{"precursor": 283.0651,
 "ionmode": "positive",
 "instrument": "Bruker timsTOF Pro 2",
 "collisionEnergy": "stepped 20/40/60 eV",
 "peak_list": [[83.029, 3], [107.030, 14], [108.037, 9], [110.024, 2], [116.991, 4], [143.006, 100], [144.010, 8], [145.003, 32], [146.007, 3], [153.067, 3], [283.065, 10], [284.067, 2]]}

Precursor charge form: [M+H]+. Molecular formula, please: C13H12ClFN2O2. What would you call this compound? N-[(2-chloro-6-fluorophenyl)methyl]-N,3-dimethyl-1,2-oxazole-5-carboxamide. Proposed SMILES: c1(CN(C)C(=O)c2cc(C)no2)c(F)cccc1Cl.
